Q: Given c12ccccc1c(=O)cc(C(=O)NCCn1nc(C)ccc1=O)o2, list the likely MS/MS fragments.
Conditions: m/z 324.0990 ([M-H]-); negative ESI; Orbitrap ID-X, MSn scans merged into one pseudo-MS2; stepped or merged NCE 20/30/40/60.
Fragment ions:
tall (> 30 %) at m/z 145.0293 [C9H5O2-].
medium (5–30 %) at m/z 41.0031 [C2HO-]; 93.0346; 101.0395 [C8H5-]; 109.0406 [C5H5N2O-]; 135.0453.
short (≤ 5 %) at m/z 55.0188 [C3H3O-]; 324.0974 [C17H14N3O4-].
